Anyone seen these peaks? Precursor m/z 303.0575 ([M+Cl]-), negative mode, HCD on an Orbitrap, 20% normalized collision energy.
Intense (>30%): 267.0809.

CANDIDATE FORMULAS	C12H16N2O3S (-0.2 ppm), C15H12F4 (+2.2 ppm), C13H9FN6 (+3.1 ppm), C12H14ClFN4 (-3.7 ppm); 13 CHNOPSFCl formulas within 5 ppm
FORMULA	C12H16N2O3S
FRAGMENTS	267.0809 C12H15N2O3S-
NEUTRAL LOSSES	ClH (hydrogen chloride) to 267.0809
GROUPS	amide; sulfonamide; benzene ring
SMILES	Cc1ccc(S(N)(=O)=O)c(C(=O)NCC2CC2)c1
